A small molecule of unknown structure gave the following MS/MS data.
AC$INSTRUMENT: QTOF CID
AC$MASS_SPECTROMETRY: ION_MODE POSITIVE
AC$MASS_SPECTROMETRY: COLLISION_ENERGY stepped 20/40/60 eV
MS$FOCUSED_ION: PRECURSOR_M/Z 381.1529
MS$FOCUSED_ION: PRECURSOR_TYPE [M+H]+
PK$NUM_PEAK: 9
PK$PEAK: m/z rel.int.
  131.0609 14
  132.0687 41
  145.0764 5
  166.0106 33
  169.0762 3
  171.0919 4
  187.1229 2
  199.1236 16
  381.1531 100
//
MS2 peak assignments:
166.0106 C8H2F2NO+, 132.0687 C8H8N2+, 131.0609 C8H7N2+
Calculated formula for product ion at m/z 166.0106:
C8H2F2NO+
What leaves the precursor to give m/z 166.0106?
C13H17N3
Chemical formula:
C21H18F2N4O
DBE:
14
Putative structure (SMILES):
N#Cc1cc(F)c(C(=O)N2CCC(Cc3nc4ccccc4[nH]3)CC2)c(F)c1
Any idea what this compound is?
4-{4-[(1H-1,3-benzodiazol-2-yl)methyl]piperidine-1-carbonyl}-3,5-difluorobenzonitrile
